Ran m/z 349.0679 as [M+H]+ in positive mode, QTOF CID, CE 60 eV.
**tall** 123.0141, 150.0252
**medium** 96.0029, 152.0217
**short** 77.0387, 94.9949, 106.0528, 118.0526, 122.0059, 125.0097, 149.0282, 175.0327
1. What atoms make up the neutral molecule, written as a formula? C16H16N2O3S2
2. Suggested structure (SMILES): COCCN(c1nc2ccccc2s1)S(=O)(=O)c1ccccc1
